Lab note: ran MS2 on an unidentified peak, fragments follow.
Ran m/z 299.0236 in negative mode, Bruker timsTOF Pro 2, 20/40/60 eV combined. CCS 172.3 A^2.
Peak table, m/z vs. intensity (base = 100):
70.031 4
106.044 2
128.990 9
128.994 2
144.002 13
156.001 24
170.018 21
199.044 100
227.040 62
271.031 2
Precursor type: [M-H]-
So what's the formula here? C12H10ClFN2O4
In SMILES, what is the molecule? O=C(O)C(=O)NC1CCN(c2ccc(Cl)c(F)c2)C1=O
